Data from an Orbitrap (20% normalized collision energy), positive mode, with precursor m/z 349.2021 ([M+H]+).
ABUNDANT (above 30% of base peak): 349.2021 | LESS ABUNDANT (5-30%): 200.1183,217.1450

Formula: C21H24N4O
Precursor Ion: C21H25N4O+
Rdbe: 12
Smiles: Cc1nn(-c2ccccn2)c(C)c1CCNC(=O)CCc1ccccc1
